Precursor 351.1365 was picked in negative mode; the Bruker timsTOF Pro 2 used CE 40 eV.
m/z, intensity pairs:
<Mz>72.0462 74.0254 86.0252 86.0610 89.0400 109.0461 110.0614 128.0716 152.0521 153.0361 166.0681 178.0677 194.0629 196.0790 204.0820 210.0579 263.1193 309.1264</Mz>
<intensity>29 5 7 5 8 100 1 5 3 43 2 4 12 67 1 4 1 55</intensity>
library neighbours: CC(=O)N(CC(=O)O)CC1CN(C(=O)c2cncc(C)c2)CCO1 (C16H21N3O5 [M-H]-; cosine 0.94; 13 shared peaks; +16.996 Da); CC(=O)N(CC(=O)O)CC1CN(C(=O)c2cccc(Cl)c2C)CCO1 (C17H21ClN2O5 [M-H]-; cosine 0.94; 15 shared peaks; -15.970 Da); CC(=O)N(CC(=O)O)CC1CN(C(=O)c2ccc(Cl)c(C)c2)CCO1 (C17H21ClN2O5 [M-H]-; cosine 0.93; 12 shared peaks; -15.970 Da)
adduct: [M-H]-
neutral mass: 352.1435
formula: C17H21FN2O5
smiles: CC(=O)N(CC(=O)O)CC1CN(C(=O)c2cccc(F)c2C)CCO1
